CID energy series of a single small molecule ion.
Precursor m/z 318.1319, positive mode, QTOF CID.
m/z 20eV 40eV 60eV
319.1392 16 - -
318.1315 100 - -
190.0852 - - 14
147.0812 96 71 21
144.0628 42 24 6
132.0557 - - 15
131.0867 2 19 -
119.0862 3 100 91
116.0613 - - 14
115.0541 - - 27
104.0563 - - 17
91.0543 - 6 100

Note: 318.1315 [C15H19F3NO3+] is the top peak at low CE, replaced by 91.0543 [C7H7+] once the energy is high.
1. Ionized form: [M+H]+
2. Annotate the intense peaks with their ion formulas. 190.0852 C11H12NO2+; 144.0628 C4H9F3NO+; 132.0557 C9H8O+; 116.0613 C9H8+; 115.0541 C9H7+; 91.0543 C7H7+
3. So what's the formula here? C15H18F3NO3
4. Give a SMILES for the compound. Cc1cc2c(cc1C)OC(C(=O)NCCC(O)C(F)(F)F)C2
